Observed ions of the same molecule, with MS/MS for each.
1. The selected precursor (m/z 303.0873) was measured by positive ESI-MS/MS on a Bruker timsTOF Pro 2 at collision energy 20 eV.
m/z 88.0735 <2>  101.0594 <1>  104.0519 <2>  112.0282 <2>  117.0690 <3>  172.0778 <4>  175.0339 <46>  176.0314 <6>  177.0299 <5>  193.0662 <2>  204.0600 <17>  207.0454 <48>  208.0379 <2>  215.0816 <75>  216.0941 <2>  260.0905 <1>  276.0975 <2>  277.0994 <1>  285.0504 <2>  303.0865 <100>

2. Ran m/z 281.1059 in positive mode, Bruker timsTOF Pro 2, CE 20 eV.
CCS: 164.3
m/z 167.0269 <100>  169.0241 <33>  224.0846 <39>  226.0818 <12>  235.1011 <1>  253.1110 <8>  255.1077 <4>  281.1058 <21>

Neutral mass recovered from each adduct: 280.0981 from 303.0873 as [M+Na]+, 280.0986 from 281.1059 as [M+H]+.
FORMULA: C14H17ClN2O2
FRAGMENTS: from the [M+H]+ precursor, 253.1110 C13H18ClN2O+, 224.0846 C12H15ClNO+, 167.0269 C9H8ClO+
SMILES: Cc1cc(Cl)c(C(=O)N2CC(=O)NC(C)C2)cc1C
